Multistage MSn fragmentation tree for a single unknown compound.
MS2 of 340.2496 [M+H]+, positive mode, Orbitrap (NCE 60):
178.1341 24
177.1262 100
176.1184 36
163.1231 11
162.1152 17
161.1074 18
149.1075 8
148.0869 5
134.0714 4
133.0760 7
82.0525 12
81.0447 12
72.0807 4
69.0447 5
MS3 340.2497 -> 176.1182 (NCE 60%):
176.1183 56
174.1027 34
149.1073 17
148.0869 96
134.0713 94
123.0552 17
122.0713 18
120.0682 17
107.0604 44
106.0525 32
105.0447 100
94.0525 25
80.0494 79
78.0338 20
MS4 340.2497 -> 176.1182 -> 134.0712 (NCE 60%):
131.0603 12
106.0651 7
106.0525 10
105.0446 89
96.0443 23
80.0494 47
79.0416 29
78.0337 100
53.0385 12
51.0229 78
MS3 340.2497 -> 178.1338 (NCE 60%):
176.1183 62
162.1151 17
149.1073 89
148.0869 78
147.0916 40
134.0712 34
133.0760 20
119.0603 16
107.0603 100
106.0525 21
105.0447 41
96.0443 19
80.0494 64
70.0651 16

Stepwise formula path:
C20H30N5+ -(C10H16N2)-> C10H14N3+ -(C3H6)-> C7H8N3+
C20H30N5+ -(C10H14N2)-> C10H16N3+
formula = C20H29N5
smiles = c1cc(CNC(c2ncc[nH]2)C2CCCCC2)cc(N2CCCC2)n1
